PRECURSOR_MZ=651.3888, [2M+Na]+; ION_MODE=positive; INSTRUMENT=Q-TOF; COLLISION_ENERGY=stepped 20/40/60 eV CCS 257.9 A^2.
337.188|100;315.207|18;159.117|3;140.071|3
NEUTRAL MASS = 314.1994
FORMULA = C19H26N2O2
SMILES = Cc1ccc(C2CCCN2C(=O)C2CCN(C)C(=O)C2)cc1C
